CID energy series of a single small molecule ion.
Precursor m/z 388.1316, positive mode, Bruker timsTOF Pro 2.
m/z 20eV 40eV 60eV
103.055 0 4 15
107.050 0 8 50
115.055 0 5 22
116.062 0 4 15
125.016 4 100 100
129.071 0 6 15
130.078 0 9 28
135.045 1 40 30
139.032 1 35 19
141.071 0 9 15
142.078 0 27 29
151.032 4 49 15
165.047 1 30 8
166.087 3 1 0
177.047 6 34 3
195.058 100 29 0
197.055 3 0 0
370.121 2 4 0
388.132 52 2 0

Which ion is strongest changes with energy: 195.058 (C11H12ClO+) at the low end, 125.016 (C7H6Cl+) at the high end.
The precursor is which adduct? [M+H]+
For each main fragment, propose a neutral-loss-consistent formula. 195.058 C11H12ClO+; 177.047 C11H10Cl+; 165.047 C10H10Cl+; 151.032 C9H8Cl+; 142.078 C11H10+; 141.071 C11H9+; 139.032 C8H8Cl+; 135.045 C8H7O2+
What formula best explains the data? C21H22ClNO4
Give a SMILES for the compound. C1COCCC1(C(=O)N(C)Cc1ccc(C(=O)O)cc1)c1ccccc1Cl
